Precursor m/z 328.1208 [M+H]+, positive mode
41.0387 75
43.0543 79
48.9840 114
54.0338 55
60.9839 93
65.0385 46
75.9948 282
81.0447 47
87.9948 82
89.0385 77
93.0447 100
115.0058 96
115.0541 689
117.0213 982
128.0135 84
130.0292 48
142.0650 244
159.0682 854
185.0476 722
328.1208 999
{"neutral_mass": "327.1138", "formula": "C18H18ClN3O", "fragments": "185.0476 C8H10ClN2O+, 159.0682 C7H12ClN2+, 117.0213 C4H6ClN2+", "smiles": "CCCc1nn(C)c(C(=O)Nc2ccc3ccccc3c2)c1Cl", "instrument": "Orbitrap ID-X, MSn scans merged into one pseudo-MS2", "collision_energy": "NCE 20/40/45/60 merged"}
